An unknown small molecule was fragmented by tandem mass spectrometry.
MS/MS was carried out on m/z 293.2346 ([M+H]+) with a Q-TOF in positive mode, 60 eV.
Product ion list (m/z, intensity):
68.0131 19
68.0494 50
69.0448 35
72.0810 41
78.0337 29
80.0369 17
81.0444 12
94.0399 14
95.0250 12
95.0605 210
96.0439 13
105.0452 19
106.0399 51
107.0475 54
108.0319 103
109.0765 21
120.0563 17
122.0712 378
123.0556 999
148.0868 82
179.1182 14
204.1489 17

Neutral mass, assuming [M+H]+: 293.2346 - 1.0073 = 292.2273 Da.
For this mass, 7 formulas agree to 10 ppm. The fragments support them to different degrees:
C14H33N2O2P -2.2 ppm, 6%
C16H28N4O +3.5 ppm, 100%
C9H25FN10 +8.7 ppm, 10%
Assigning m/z 95.0250 as C4H3N2O+ works for C16H28N4O; the same peak has no subformula in C9H25FN10.
Scoring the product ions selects C16H28N4O (mass error +3.5 ppm, RDBE 5).
Fragment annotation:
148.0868 C8H10N3+, loss of C8H19NO
123.0556 C6H7N2O+, loss of C10H22N2
122.0712 C6H8N3+, loss of C10H21NO
106.0399 C5H4N3+, loss of C11H25NO
95.0605 C5H7N2+, loss of C11H22N2O
This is 5-ethyl-1-(2-methylpropyl)-N-[1-(propan-2-yl)azetidin-3-yl]-1H-pyrazole-4-carboxamide (C16H28N4O): CCc1c(C(=O)NC2CN(C(C)C)C2)cnn1CC(C)C
